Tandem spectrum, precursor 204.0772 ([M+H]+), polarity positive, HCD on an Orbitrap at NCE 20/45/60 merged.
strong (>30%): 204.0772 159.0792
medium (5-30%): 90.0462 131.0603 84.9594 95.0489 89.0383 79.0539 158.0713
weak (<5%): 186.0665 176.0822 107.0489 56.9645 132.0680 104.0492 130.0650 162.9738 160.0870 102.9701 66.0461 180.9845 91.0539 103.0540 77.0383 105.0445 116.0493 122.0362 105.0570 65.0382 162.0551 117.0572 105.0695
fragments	159.0792 C9H9N3+, 158.0713 C9H8N3+, 90.0462 C7H6+, 89.0383 C7H5+, 79.0539 C6H7+
formula	C10H9N3O2
rdbe	8
smiles	O=C(O)Cc1ccc(-n2cnnc2)cc1
